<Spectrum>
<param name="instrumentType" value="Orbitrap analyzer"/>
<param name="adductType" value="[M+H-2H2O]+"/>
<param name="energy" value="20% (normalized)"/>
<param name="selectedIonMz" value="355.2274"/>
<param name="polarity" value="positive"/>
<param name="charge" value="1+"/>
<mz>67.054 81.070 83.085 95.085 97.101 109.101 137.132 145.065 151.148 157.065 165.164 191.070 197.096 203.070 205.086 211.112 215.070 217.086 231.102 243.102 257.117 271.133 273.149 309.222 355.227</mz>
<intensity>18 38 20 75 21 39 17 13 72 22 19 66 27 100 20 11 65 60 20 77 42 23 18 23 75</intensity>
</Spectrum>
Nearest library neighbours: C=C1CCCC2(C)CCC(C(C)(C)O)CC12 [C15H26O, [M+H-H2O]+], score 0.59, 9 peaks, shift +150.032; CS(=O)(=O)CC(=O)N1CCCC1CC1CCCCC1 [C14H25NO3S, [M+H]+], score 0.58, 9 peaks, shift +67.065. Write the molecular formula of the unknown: C23H34O5. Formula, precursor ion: C23H31O3+. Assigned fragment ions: 257.117 C16H17O3+, 243.102 C15H15O3+, 217.086 C13H13O3+, 215.070 C13H11O3+, 203.070 C12H11O3+, 191.070 C11H11O3+, 151.148 C11H19+, 95.085 C7H11+. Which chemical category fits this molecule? Benzene and substituted derivatives / Phenoxyacetic acid derivatives. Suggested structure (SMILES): CCCCCC(O)CCC1C(O)CC2Cc3c(cccc3OCC(=O)O)CC21. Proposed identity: Treprostinil.
